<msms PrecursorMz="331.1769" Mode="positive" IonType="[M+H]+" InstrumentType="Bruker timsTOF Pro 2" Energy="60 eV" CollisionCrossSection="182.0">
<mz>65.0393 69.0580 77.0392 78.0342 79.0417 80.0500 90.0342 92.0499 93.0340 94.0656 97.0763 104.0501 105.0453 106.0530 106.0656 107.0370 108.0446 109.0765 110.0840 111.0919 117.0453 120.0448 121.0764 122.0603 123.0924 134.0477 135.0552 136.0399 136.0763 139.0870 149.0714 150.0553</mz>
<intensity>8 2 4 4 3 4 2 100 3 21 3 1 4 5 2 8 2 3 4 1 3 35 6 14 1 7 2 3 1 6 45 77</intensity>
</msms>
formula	C17H22N4O3
name	3-(3,5-dimethyl-1H-pyrazol-4-yl)-4-(2-methoxy-6-methylpyridine-3-carbonyl)morpholine
smiles	COc1nc(C)ccc1C(=O)N1CCOCC1c1c(C)n[nH]c1C
